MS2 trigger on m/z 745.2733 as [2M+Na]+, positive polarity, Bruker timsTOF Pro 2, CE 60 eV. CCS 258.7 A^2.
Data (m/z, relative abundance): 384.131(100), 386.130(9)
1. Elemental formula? C16H20ClN7O
2. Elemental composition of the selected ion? C32H40Cl2N14NaO2+
